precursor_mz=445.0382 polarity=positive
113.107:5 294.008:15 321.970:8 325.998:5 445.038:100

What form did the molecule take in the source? [M+H]+
Formulas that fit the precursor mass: C15H6F2N10O3S (-0.9 ppm), C18H18Cl2N2O5S (-1.0 ppm), C11H18Cl2N8O3S2 (-2.5 ppm); 195 CHNOPSFCl formulas within 5 ppm
Which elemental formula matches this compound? C18H18Cl2N2O5S
Annotate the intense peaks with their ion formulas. 321.970 C11H10Cl2NO4S+, 294.008 C14H10Cl2NO2+
Groups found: amide, methoxy, sulfonamide, benzene ring, morpholine, aryl chloride
Best-matching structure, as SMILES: COc1ccc(NC(=O)c2cc(S(=O)(=O)N3CCOCC3)c(Cl)cc2Cl)cc1
Which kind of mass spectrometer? Orbitrap ID-X
Which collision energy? NCE 20%
